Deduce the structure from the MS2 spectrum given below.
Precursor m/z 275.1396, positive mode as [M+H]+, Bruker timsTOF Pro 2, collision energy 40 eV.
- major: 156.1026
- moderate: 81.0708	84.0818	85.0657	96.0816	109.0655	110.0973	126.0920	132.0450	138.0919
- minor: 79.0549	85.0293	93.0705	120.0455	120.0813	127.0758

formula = C15H18N2O3
rdbe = 8
groups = carboxylic acid; tertiary amine; benzene ring; pyrrolidine
smiles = O=C(O)CCC1CCCN1Cc1nc2ccccc2o1
name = 3-[(2R)-1-[(1,3-benzoxazol-2-yl)methyl]pyrrolidin-2-yl]propanoic acid
